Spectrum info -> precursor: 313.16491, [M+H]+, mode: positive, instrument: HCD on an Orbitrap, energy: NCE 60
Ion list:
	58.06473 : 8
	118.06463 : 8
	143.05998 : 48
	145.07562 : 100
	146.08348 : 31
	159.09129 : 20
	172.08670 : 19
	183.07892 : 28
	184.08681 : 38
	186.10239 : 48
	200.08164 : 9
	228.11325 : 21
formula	C17H20N4O2
smiles	Cc1nc2ccccc2nc1N1CCOC(C(=O)NC2CC2)C1
name	N-cyclopropyl-4-(3-methylquinoxalin-2-yl)morpholine-2-carboxamide
